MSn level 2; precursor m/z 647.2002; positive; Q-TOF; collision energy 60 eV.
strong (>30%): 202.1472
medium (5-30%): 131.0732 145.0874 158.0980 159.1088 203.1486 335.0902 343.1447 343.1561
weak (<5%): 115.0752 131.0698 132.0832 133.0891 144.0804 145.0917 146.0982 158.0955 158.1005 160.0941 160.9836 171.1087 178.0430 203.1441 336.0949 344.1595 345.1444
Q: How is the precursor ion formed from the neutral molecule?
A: [2M+Na]+
Q: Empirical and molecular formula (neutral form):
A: C16H16N4OS
Q: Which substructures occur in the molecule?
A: amide, benzene ring, pyrazole, thiazole
Q: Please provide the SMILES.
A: CN(Cc1nc(-c2cnn(C)c2)cs1)C(=O)c1ccccc1
